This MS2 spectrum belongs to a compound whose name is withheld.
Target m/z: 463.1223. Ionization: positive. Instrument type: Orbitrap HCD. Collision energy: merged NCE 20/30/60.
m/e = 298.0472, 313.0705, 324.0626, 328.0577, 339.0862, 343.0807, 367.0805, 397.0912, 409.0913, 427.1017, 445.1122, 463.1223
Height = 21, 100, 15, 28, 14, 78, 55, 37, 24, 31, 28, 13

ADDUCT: [M+H]+
FORMULA: C22H22O11
NAME: Isoscoparin
SMILES: COc1cc(-c2cc(=O)c3c(O)c(C4OC(CO)C(O)C(O)C4O)c(O)cc3o2)ccc1O
REPORTED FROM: Isatis tinctoria, Gentiana sino-ornata, Gentiana orbicularis and 4 more
